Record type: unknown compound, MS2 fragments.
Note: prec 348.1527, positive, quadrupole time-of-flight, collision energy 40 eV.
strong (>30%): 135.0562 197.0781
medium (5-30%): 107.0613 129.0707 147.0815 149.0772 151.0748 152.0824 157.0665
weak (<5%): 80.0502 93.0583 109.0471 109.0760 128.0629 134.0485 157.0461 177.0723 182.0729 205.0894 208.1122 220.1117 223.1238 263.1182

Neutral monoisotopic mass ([M+H]+): 348.1527 - 1.0073 = 347.1454 Da
How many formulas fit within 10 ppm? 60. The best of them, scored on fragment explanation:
C19H23FNO2P +1.1 ppm, 100%
C18H19F2N3O2 +2.6 ppm, 100%
C11H22N7O4P -4.8 ppm, 100%
Spectrum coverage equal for C18H19F2N3O2 and C11H22N7O4P. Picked C18H19F2N3O2, +2.6 ppm, RDBE 10.
Taking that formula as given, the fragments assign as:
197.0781 C11H11F2O+, loss of C7H9N3O
152.0824 C7H10N3O+, loss of C11H10F2O
Rough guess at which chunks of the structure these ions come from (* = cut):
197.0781 *C1CCCc2cc(OC(F)F)ccc21
152.0824 *NC(=O)NCc1ccncc1
Best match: O=C(NCc1ccncc1)NC1CCCc2cc(OC(F)F)ccc21 [C18H19F2N3O2]
The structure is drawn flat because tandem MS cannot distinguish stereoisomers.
